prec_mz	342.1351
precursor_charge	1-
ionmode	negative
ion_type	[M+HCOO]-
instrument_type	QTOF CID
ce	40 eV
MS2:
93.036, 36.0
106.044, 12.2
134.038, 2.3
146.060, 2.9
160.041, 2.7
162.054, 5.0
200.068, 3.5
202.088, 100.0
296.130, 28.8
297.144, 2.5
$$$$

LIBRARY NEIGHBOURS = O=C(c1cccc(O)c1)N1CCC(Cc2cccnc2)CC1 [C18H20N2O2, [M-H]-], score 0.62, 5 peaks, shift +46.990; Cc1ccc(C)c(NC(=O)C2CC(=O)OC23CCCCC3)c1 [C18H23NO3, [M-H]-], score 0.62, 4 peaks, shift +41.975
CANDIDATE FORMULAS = C11H19N7OS (-0.9 ppm), C18H19NO3 (+1.4 ppm), C15H20FNO4 (-2.5 ppm), C12H20N5O2P (+4.8 ppm), C11H24FN3OS2 (+8.1 ppm); 27 CHNOPSFCl formulas within 10 ppm
FORMULA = C18H19NO3
FRAGMENTS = 296.130 C18H18NO3-, 202.088 C12H12NO2-, 106.044 C7H6O-, 93.036 C6H5O-
RDBE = 10
NAME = 2-methyl-5-[(3S)-3-phenoxypyrrolidine-1-carbonyl]phenol
SMILES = Cc1ccc(C(=O)N2CCC(Oc3ccccc3)C2)cc1O
